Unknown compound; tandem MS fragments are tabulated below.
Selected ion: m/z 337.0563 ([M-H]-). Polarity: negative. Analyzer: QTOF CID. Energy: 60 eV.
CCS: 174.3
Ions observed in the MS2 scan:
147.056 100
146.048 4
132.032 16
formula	C16H13ClF2N2O2
smiles	CC(=O)Nc1ccc(C)cc1NC(=O)c1cc(F)c(F)cc1Cl
